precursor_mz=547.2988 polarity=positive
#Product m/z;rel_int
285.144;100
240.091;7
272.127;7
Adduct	[2M+Na]+
Formula	C12H18N6O
Fragments	285.144 C12H18N6NaO+
Instrument	Bruker timsTOF Pro 2
Collision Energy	40 eV
Ccs	221.0
